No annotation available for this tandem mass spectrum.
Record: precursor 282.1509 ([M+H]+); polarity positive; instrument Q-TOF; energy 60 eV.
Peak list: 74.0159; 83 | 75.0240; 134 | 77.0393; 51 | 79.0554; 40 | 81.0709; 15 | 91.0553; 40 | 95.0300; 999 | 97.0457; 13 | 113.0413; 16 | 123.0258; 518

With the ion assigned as [M+H]+, the free molecule has mass 282.1509 - 1.0073 = 281.1436.
17 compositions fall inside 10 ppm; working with C15H20FNO3 (+3.2 ppm; RDBE 6).
Annotated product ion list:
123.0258 C7H4FO+, loss of C8H17NO2
95.0300 C6H4F+, loss of C9H17NO3
Result: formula C15H20FNO3, SMILES O=C(NC(CCO)C1CCOCC1)c1ccc(F)cc1
